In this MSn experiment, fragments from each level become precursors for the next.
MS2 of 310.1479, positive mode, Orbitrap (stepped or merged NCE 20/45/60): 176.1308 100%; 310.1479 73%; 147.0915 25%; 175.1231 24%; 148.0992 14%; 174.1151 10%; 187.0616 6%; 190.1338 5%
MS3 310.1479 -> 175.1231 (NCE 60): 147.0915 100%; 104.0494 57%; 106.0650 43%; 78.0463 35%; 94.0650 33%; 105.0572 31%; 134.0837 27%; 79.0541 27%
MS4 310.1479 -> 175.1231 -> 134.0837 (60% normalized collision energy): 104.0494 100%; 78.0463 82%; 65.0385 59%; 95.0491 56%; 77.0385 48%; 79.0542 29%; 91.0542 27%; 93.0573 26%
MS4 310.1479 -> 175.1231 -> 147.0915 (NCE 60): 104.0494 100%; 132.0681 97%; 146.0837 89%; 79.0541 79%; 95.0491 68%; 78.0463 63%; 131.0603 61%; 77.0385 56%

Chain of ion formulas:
C14H18F2N5O+ -(C3H3F2N3O)-> C11H15N2+ -(C3H5)-> C8H10N2+
C14H18F2N5O+ -(C3H3F2N3O)-> C11H15N2+ -(C2H4)-> C9H11N2+
Adduct	[M+H]+
Formula	C14H17F2N5O
Smiles	Cc1cc(CNc2nnc(C(F)F)o2)cc(N2CCCC2)n1
